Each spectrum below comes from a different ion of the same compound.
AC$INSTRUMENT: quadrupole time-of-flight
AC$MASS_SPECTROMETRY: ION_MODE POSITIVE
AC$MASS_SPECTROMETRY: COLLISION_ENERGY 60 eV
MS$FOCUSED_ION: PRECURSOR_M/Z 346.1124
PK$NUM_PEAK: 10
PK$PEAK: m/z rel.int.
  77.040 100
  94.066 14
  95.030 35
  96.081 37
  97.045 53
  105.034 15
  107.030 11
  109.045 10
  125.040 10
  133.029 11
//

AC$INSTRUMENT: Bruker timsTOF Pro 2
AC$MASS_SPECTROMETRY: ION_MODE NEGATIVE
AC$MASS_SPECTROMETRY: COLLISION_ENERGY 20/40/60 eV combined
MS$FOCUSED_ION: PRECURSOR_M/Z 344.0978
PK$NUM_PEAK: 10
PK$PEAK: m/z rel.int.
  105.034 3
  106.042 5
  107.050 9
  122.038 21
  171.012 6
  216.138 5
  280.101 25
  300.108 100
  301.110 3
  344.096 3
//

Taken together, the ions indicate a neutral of 345.1051 from 346.1124 as [M+H]+; 345.1051 from 344.0978 as [M-H]-.
Q: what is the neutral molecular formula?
C15H20FNO5S
Write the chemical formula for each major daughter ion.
from the [M+H]+ precursor, 107.030 C7H4F+, 105.034 C7H5O+, 97.045 C6H6F+, 96.081 C6H10N+, 95.030 C6H4F+
Resolved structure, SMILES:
Cc1cc(C(=O)O)c(F)c(S(=O)(=O)N2CC(C)C(C)(CO)C2)c1
